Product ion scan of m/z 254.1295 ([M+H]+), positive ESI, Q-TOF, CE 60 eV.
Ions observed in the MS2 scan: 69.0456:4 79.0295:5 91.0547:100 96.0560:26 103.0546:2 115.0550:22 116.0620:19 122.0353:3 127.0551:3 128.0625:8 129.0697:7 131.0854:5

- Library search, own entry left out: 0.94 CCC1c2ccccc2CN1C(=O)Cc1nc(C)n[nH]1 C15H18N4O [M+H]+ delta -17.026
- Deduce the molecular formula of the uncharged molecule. C15H15N3O
- Telltale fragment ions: 91.0547 = benzyl/tropylium
- Substructures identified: amide, benzene ring
- Annotated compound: 2-cyclopropyl-2-phenyl-N-(pyrazin-2-yl)acetamide
- Can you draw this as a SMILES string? O=C(Nc1cnccn1)C(c1ccccc1)C1CC1
